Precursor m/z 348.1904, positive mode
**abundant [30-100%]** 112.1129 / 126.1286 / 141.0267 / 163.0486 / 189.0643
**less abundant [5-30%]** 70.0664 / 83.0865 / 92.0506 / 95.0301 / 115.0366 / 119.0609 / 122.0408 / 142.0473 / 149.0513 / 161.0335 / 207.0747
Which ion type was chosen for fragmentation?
[M+H]+
Neutral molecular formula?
C16H24F3N3O2
Product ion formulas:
189.0643 C8H8F3N2+, 163.0486 C6H6F3N2+, 126.1286 C8H16N+, 112.1129 C7H14N+, 83.0865 C6H11+
m/z 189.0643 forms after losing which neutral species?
C8H17NO2
How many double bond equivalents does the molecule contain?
5
Substructures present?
amide; alcohol; piperidine; pyrazole; trifluoromethyl
Which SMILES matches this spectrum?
CC1CC(C)CN(C(=O)Cn2cc(CCCO)c(C(F)(F)F)n2)C1
MS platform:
Bruker timsTOF Pro 2
Which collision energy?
60 eV
CCS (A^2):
183.3
